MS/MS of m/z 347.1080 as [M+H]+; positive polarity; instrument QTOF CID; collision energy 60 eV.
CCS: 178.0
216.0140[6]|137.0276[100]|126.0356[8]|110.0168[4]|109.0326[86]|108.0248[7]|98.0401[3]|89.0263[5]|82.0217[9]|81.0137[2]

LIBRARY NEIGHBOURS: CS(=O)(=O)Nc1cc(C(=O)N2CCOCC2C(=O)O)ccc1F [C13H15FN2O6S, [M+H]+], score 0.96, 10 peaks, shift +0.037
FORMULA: C14H19FN2O5S
FRAGMENTS: 216.0140 C8H7FNO3S+; 108.0248 C6H3FN+; 89.0263 C6H3N+
SMILES: CCOC(=O)CN(CC)C(=O)c1ccc(F)c(NS(C)(=O)=O)c1
